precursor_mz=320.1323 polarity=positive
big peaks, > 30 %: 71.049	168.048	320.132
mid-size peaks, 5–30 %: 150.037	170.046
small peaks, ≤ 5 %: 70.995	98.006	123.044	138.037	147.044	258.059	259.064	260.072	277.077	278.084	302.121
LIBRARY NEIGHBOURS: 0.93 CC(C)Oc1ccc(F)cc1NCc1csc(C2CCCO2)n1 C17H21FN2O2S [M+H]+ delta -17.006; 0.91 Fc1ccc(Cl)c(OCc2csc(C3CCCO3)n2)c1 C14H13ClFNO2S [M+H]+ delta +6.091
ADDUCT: [M+H]+
NEUTRAL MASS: 319.1242
CANDIDATE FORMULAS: C17H21NO3S (+2.5 ppm), C18H14FN5 (+5.3 ppm), C12H25ClF2NO2P (-9.2 ppm); 41 CHNOPSFCl formulas within 10 ppm
FORMULA: C17H21NO3S
FRAGMENTS: 302.121 C17H20NO2S+, 278.084 C14H16NO3S+, 168.048 C8H10NOS+, 150.037 C8H8NS+, 71.049 C4H7O+
NAME: 2-(oxolan-2-yl)-4-[(4-propoxyphenoxy)methyl]-1,3-thiazole
SMILES: CCCOc1ccc(OCc2csc(C3CCCO3)n2)cc1
INSTRUMENT: Bruker timsTOF Pro 2
COLLISION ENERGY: 20/40/60 eV combined
CCS: 179.5
